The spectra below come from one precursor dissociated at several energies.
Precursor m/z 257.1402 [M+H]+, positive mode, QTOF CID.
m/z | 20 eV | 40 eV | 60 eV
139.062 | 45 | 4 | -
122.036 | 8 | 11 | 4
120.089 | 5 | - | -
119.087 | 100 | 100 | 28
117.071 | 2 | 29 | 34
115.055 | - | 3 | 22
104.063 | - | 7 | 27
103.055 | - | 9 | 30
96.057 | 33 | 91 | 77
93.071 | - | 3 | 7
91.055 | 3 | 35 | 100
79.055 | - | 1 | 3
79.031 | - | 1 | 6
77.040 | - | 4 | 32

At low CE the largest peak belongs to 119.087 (C9H11+); by high CE, 91.055 (C7H7+) is largest.
Formula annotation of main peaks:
139.062 C5H7N4O+, 122.036 C5H4N3O+, 119.087 C9H11+, 117.071 C9H9+, 115.055 C9H7+, 104.063 C8H8+, 103.055 C8H7+, 96.057 C4H6N3+
Elemental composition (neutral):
C14H16N4O
Identify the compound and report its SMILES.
Cc1ccccc1C(C)NC(=O)Nc1cccnn1
